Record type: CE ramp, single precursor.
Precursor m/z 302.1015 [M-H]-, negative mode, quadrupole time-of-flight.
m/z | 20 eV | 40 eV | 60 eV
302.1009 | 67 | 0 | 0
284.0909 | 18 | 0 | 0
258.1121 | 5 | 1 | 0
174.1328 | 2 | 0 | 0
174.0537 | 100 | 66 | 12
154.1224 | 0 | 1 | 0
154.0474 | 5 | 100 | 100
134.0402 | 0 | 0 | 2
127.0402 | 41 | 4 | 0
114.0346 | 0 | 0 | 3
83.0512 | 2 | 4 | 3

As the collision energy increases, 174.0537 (C8H7F3N-) gives way to 154.0474 (C8H6F2N-) as the dominant ion.
fragments: 284.0909 C14H13F3NO2-, 174.0537 C8H7F3N-, 154.0474 C8H6F2N-, 127.0402 C6H7O3-
formula: C14H16F3NO3
smiles: Cc1ccc(C(F)(F)F)cc1NC(=O)CC(C)(C)C(=O)O
